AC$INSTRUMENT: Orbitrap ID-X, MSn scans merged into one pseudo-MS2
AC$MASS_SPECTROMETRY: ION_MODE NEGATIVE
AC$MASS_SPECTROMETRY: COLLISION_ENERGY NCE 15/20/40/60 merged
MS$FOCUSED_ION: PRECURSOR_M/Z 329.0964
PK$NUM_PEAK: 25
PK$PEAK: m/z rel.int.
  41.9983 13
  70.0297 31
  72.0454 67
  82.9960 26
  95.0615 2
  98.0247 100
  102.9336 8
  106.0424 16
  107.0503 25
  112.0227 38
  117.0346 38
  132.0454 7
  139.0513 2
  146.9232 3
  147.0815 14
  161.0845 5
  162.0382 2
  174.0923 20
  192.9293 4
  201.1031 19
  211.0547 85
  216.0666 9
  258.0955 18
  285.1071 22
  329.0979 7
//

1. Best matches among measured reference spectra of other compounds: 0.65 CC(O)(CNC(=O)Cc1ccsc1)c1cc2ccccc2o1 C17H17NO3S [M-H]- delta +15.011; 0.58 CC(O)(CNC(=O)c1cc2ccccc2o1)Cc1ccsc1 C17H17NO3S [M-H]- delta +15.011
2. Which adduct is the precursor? [M-H]-
3. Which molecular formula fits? C17H18N2O3S
4. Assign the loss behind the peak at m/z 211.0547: C8H6O
5. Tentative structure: c1ccc(CNC(=O)NCC(C)(O)c2cc3ccccc3o2)s1
